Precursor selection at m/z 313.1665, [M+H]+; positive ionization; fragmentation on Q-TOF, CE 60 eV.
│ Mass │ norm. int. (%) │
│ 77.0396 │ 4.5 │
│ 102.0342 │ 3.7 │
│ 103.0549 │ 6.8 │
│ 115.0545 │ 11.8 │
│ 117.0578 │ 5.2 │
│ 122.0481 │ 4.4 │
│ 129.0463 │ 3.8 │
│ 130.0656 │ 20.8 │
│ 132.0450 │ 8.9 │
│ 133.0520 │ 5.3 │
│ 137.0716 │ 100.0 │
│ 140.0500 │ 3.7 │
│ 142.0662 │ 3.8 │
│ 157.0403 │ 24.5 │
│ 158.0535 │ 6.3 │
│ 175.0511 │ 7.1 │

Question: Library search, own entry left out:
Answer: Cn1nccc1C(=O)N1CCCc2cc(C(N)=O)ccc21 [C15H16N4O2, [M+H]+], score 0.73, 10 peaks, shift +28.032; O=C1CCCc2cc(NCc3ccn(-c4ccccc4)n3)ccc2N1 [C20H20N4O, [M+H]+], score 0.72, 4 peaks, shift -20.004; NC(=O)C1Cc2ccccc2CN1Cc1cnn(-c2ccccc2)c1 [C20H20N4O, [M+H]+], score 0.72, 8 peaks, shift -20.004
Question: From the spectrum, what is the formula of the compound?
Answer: C17H20N4O2
Question: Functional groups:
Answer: amide; benzene ring; pyrazole
Question: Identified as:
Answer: 1-(1,3,5-trimethyl-1H-pyrazole-4-carbonyl)-1,2,3,4-tetrahydroquinoline-5-carboxamide
Question: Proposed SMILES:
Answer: O=C(c1c(C)nn(C)c1C)N1CCCc2c(C(N)=O)cccc21
